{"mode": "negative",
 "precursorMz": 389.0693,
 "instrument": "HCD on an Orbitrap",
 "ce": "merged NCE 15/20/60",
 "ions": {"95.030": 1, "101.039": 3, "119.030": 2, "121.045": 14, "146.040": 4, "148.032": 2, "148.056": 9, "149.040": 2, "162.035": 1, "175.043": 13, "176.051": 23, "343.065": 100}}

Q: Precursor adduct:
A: [M+HCOO]-
Q: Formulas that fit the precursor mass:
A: C13H17ClN4O3S (+0.3 ppm), C11H19ClFN2O5P (+2.0 ppm), C12H21ClO7S (+4.2 ppm), C15H18Cl2N2O3 (+4.8 ppm), C18H14ClFN2O2 (-4.9 ppm); 60 CHNOPSFCl formulas within 5 ppm
Q: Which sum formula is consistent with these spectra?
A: C18H14ClFN2O2
Q: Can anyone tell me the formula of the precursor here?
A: C19H15ClFN2O4-
Q: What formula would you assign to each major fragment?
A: 176.051 C10H7FNO-, 148.056 C9H7FN-, 146.040 C9H5FN-
Q: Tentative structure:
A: Cc1c(Cl)cccc1NC(=O)Cc1cc(-c2ccc(F)cc2)on1
